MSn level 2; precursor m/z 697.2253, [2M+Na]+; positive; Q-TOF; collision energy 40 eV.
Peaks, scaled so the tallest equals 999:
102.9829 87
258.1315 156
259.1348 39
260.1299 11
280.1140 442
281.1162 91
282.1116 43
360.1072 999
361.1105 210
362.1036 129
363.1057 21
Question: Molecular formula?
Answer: C17H23NO2S2
Question: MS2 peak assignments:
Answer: 360.1072 C17H23NNaO2S2+; 280.1140 C16H19NNaS+; 258.1315 C16H20NS+; 102.9829 CH4NaO2S+
Question: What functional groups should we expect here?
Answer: sulfone, benzene ring, thiazole
Question: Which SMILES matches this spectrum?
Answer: CC(C)(c1nc(-c2ccc(CC(C)C)cc2)cs1)S(C)(=O)=O
